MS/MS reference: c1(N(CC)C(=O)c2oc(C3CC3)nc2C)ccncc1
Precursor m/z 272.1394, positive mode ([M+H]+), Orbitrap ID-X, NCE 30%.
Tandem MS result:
94.065	8	C6H8N+
122.060	59	C7H8NO+
149.071	43	C8H9N2O+
177.102	100	C10H13N2O+
